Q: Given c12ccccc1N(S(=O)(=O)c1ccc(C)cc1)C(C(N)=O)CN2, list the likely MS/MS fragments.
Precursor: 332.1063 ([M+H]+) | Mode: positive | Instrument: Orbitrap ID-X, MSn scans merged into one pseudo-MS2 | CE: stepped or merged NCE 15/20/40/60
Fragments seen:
FAINT (<5%): [104.0494	77.0385]
MODERATE (5-30%): [92.0494	119.0603	160.0630	131.0603	65.0385	106.0651]
INTENSE (>30%): [133.0759	177.0897	132.0682]
